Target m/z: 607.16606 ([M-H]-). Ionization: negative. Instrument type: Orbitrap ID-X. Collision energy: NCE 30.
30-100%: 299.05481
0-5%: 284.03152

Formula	C28H32O15
Fragments	299.05481 C16H11O6-; 284.03152 C15H8O6-
Np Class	Shikimates and Phenylpropanoids / Flavonoids
Smiles	c1(O)cc(-c2cc(=O)c3c(O)cc(OC4OC(COC5OC(C)C(O)C(O)C5O)C(O)C(O)C4O)cc3o2)ccc1OC
Name	diosmin
Reported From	Citrus reticulata, Citrus deliciosa, Pratia nummularia, Mentha x piperita, among others
